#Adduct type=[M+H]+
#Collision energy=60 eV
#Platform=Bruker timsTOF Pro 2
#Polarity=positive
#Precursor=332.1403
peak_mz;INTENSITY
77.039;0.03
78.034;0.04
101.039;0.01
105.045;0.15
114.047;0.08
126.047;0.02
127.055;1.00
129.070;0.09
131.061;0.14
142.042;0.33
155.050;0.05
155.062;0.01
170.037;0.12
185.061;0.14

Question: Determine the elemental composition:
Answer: C20H17N3O2
Question: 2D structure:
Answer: COc1cc2ccccc2cc1C(=O)NCc1cn2ccccc2n1
